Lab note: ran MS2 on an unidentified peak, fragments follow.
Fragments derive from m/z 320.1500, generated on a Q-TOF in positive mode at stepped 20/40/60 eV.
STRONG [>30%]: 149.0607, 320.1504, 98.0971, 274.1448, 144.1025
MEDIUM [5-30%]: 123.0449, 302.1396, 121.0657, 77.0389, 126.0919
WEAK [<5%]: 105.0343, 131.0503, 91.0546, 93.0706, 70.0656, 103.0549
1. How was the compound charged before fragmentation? [M+H]+
2. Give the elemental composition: C17H21NO5
3. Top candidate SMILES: CC1(C(=O)O)CCCN(C(=O)Cc2ccc3c(c2)OCCO3)C1
4. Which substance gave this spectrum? 1-[2-(2,3-dihydro-1,4-benzodioxin-6-yl)acetyl]-3-methylpiperidine-3-carboxylic acid
